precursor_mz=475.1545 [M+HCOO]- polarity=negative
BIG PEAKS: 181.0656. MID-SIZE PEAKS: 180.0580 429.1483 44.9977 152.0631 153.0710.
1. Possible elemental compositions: C22H26N2O5S (+0.1 ppm), C22H23F5O3 (-1.0 ppm), C17H29F2O8P (-1.2 ppm), C21H24FN4O3P (-1.6 ppm); 100 CHNOPSFCl formulas within 5 ppm
2. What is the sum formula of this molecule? C22H26N2O5S
3. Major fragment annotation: 429.1483 C22H25N2O5S-, 181.0656 C13H9O-, 180.0580 C13H8O-, 153.0710 C12H9-, 152.0631 C12H8-
4. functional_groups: amide, methoxy, sulfonamide, benzene ring, piperidine
5. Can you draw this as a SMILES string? COC1(CNC(=O)C2c3ccccc3Oc3ccccc32)CCN(S(C)(=O)=O)CC1
6. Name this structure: N-[(1-methanesulfonyl-4-methoxypiperidin-4-yl)methyl]-9H-xanthene-9-carboxamide
7. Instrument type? Orbitrap ID-X, MSn scans merged into one pseudo-MS2
8. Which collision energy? merged NCE 15/20/40/60
